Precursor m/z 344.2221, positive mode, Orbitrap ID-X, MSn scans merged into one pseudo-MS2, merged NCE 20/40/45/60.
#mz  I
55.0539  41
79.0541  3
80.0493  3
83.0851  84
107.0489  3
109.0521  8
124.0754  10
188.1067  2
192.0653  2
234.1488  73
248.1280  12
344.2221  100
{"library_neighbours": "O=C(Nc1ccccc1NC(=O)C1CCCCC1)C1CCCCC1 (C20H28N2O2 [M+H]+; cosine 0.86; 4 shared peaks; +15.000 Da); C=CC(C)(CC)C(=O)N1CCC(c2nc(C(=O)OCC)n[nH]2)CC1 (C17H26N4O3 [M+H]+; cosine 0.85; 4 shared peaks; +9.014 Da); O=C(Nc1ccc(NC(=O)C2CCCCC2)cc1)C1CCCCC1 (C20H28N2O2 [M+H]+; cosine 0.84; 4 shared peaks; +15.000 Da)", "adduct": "[M+H]+", "candidate_formulas": "C21H29NO3 (+0.2 ppm), C19H31F2NS (+0.9 ppm), C11H27F2N7O3 (+1.4 ppm), C14H26FN7O2 (+4.7 ppm); 12 CHNOPSFCl formulas within 5 ppm", "formula": "C21H29NO3", "fragments": "248.1280 C14H18NO3+; 234.1488 C14H20NO2+; 124.0754 C7H10NO+; 109.0521 C6H7NO+; 83.0851 C6H11+; 55.0539 C4H7+", "smiles": "Cc1cc(OC(=O)C2CCCCC2)ccc1NC(=O)C1CCCCC1"}
